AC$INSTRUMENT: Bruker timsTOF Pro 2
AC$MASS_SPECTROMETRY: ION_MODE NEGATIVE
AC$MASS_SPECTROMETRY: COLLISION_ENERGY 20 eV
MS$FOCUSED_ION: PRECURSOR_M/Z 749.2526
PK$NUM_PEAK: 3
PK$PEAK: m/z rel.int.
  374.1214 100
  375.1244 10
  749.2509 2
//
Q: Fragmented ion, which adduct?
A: [2M-H]-
Q: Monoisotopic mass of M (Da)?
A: 375.1294
Q: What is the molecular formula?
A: C17H20F3NO5
Q: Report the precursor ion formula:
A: C34H39F6N2O10-
